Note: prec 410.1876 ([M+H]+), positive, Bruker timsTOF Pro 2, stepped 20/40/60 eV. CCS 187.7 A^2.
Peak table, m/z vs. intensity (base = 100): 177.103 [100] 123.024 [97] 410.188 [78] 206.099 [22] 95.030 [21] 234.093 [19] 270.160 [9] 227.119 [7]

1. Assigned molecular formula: C23H24FN3O3
2. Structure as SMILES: O=C(Nc1ccc(N2CCCC2=O)cc1)C1CCN(C(=O)c2ccc(F)cc2)CC1
